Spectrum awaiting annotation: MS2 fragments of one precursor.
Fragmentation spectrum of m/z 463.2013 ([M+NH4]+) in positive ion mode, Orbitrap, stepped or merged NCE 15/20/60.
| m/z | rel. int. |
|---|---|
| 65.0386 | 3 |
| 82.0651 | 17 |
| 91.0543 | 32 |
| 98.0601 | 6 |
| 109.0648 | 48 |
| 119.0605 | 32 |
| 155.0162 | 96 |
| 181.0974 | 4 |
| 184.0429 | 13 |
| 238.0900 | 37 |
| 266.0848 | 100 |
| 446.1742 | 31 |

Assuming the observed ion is [M+NH4]+, M is 463.2013 - 18.0338 = 445.1675 Da.
We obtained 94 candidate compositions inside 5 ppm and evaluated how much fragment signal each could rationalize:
C20H21F2N7O3 +0.2 ppm, 100%
C22H27N3O5S +0.7 ppm, 100%
C20H29F2N3O2S2 +1.2 ppm, 100%
Although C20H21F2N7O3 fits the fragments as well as C22H27N3O5S does, the formula is C22H27N3O5S (+0.7 ppm, RDBE 11).
Proposed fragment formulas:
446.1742 C22H28N3O5S+, loss of ammonia from the adduct (H3N)
266.0848 C13H16NO3S+, loss of C9H15N3O2
238.0900 C12H16NO2S+, loss of C10H15N3O3
184.0429 C8H10NO2S+, loss of C14H21N3O3
155.0162 C7H7O2S+, loss of C15H24N4O3
119.0605 C7H7N2+, loss of C15H24N2O5S
98.0601 C5H8NO+, loss of C17H23N3O4S
91.0543 C7H7+, loss of C15H24N4O5S
82.0651 C5H8N+, loss of C17H23N3O5S
Substructures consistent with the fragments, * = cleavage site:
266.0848 *C(=O)C1CCN(S(=O)(=O)c2ccc(C)cc2)CC1
238.0900 *C1CCN(S(=O)(=O)c2ccc(C)cc2)CC1
155.0162 *S(=O)(=O)c1ccc(C)cc1
91.0543 *c1ccc(C)cc1
Pretty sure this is CCOC(=O)Nc1ccc(NC(=O)C2CCN(S(=O)(=O)c3ccc(C)cc3)CC2)cc1 - formula checks out as C22H27N3O5S.
